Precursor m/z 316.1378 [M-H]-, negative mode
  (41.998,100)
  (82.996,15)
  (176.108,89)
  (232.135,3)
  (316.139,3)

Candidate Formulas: C18H23NO2S (+0.4 ppm), C13H26F3NS2 (-2.5 ppm), C9H24ClN5O5 (-4.8 ppm), C11H26ClFN3O2P (+4.9 ppm); 17 CHNOPSFCl formulas within 5 ppm
Formula: C18H23NO2S
Precursor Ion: C18H22NO2S-
Diagnostic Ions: 41.998 = cyanate
Smiles: CC(C)(C)c1ccc(C(=O)NCCC(O)c2cccs2)cc1
Instrument: Orbitrap ID-X, MSn scans merged into one pseudo-MS2
Collision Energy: NCE 20/30/40/60 merged
